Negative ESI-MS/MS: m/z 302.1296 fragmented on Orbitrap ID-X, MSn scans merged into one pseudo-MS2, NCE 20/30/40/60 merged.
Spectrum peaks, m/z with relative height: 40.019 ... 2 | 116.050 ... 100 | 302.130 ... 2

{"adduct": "[M-H]-", "formula": "C19H17N3O", "smiles": "O=C(NN=C1CCCc2ccccc21)c1c[nH]c2ccccc12"}
